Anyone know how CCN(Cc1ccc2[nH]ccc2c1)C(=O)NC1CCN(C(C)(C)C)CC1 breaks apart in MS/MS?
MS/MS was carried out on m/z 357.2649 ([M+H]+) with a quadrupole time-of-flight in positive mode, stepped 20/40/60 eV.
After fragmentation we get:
≤ 5 %: 84.082 [C5H10N+] 103.055 175.124 [C11H15N2+] 301.203 [C17H25N4O+]. 5–30 %: 127.087 [C6H11N2O+] 183.150 [C10H19N2O+]. > 30 %: 130.066 [C9H8N+] 357.267 [C21H33N4O+].
